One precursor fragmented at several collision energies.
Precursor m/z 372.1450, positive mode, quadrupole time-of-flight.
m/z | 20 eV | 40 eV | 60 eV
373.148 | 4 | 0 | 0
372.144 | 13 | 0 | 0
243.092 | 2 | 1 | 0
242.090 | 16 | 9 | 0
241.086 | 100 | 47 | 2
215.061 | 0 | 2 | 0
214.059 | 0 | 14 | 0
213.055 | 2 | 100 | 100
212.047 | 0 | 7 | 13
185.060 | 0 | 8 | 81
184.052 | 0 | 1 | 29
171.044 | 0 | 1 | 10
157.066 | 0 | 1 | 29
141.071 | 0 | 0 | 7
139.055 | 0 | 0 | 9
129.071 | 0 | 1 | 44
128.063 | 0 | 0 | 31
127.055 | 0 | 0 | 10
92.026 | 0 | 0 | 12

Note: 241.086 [C15H13O3+] is the top peak at low CE, replaced by 213.055 [C13H9O3+] once the energy is high.
How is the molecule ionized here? [M+H]+. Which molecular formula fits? C20H21NO6. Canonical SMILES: CCOc1ccccc1Oc1ccccc1C(=O)N1CCOC(C(=O)O)C1.
